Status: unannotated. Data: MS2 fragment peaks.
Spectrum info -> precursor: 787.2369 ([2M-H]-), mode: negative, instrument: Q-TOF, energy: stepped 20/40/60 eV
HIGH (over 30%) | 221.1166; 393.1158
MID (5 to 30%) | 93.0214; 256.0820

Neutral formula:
C16H19FN6O3S
In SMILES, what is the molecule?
CC(C)CC(NS(=O)(=O)Cc1ccccc1F)c1nc(-c2nnc[nH]2)no1
